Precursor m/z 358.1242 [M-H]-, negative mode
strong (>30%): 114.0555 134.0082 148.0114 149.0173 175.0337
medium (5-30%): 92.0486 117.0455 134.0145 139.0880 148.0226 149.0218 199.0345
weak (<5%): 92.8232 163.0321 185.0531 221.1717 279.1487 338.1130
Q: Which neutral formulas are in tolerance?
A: C18H21N3O3S (+3.1 ppm), C16H23FNO5P (+4.7 ppm), C13H26ClNO8 (-9.0 ppm), C11H26N3O6PS (+9.7 ppm), C10H19F6N3O4 (+9.7 ppm); 78 CHNOPSFCl formulas within 10 ppm
Q: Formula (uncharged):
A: C18H21N3O3S
Q: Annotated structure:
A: O=C(O)C1CCCN1C(=O)C1CCN(c2nc3ccccc3s2)CC1
Q: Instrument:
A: Bruker timsTOF Pro 2
Q: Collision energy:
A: 60 eV
Q: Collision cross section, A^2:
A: 198.2
